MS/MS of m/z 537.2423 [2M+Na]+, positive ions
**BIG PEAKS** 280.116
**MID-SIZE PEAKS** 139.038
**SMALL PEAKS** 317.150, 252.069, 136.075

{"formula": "C12H19NO5", "fragments": "280.116 C12H19NNaO5+; 139.038 C5H8NaO3+", "groups": "carboxylic acid, amide", "smiles": "C1COC(C(=O)N(CC(=O)O)C2CCOCC2)C1", "instrument": "Bruker timsTOF Pro 2", "collision_energy": "20/40/60 eV combined", "ccs": "224.3"}
